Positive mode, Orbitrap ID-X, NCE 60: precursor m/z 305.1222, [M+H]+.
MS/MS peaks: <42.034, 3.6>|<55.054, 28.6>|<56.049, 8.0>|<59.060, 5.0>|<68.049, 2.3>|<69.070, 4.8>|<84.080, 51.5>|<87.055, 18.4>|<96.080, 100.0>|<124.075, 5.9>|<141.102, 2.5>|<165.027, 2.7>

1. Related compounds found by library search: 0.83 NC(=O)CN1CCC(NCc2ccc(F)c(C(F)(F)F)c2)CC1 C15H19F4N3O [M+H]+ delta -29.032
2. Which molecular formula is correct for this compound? C12H15F3N4O2
3. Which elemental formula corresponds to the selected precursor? C12H16F3N4O2+
4. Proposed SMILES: NC(=O)CN1CCC(Oc2nccc(C(F)(F)F)n2)CC1
